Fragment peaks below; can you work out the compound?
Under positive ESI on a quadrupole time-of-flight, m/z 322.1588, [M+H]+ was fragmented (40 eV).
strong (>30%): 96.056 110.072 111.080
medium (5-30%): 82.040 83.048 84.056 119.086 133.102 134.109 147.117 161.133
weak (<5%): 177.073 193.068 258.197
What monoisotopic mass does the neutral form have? 321.1511. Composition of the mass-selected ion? C16H24N3O2S+. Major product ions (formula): 147.117 C11H15+; 133.102 C10H13+; 110.072 C5H8N3+; 96.056 C4H6N3+; 82.040 C3H4N3+. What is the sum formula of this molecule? C16H23N3O2S. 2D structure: CCn1ncnc1CS(=O)(=O)c1c(C)c(C)c(C)c(C)c1C. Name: 1-ethyl-5-[(2,3,4,5,6-pentamethylbenzenesulfonyl)methyl]-1H-1,2,4-triazole.
